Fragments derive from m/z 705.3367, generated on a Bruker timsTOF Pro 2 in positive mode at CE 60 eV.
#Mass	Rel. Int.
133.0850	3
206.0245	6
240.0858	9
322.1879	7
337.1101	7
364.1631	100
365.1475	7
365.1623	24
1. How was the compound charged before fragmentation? [2M+Na]+
2. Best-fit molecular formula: C19H23N3O3
3. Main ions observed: 364.1631 C19H23N3NaO3+
4. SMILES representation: CC1CCC(C(=O)O)CN1C(=O)c1ccn(CCc2ccccc2)n1
